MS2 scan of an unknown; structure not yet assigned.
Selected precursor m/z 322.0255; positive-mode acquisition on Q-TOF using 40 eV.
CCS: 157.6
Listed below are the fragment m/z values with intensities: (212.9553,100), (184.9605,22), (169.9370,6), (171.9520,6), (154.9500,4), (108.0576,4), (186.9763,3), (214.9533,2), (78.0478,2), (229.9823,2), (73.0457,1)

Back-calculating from [M+H]+, 322.0255 - 1.0073 yields a neutral mass of 321.0182 Da.
The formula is C12H14BrF2NO2 (+2.0 ppm, RDBE 5).
Here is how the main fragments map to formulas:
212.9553 C8H6BrO2+, loss of C4H9F2N
171.9520 C6H5BrO+, loss of C6H10F2NO
Substructure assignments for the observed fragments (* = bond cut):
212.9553 *C(=O)c1cc(OC)ccc1Br
171.9520 *Oc1ccc(Br)c(*)c1
Everything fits COc1ccc(Br)c(C(=O)NCCC(C)(F)F)c1, a C12H14BrF2NO2 molecule.
